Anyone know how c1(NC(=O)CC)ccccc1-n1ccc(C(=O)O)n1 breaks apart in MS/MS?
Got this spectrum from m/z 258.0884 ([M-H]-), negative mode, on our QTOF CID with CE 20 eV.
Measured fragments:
**s > 30 %** 117.045
**m 5–30 %** 158.074 / 214.100 / 107.062
